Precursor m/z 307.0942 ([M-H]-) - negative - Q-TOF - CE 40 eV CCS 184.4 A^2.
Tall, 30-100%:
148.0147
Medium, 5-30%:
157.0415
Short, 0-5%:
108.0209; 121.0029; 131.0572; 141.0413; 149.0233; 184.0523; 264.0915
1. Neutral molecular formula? C15H12N6O2
2. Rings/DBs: 13
3. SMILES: NC(=O)c1nccnc1C(=O)Nc1cnn(-c2ccccc2)c1
